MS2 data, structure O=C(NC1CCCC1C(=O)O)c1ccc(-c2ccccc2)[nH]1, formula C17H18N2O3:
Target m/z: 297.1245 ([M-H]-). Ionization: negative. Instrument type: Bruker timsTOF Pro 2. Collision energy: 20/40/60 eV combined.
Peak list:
strong (>30%): 128.0721 [C6H10NO2-] 142.0667 [C10H8N-] 154.0512 [C7H8NO3-] 185.0722 [C11H9N2O-] 297.1253 [C17H17N2O3-]
medium (5-30%): 115.0552 167.0615 [C11H7N2-]
weak (<5%): 186.0552 [C11H8NO2-] 253.1338 [C16H17N2O-]
CCS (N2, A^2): 173.3
